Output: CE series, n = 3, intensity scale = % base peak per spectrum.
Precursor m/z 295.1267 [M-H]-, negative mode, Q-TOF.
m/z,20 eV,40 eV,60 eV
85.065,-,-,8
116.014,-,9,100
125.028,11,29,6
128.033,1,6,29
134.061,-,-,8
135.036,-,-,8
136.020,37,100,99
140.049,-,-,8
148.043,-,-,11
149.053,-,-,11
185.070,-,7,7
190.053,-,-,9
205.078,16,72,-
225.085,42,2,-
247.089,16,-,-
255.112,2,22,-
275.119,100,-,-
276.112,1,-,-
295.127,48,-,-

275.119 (C15H16FN2O2-) is most intense at low collision energy but is overtaken by 116.014 (C7H2NO-) at high collision energy.
fragments: 275.119 C15H16FN2O2-; 255.112 C15H15N2O2-; 247.089 C13H12FN2O2-; 225.085 C11H11F2N2O-; 205.078 C11H10FN2O-; 136.020 C7H3FNO-; 128.033 C6H4F2N-; 116.014 C7H2NO-
formula: C15H18F2N2O2
smiles: O=C(Nc1ccc(F)cc1F)C1CCCN1C(=O)C(C)C
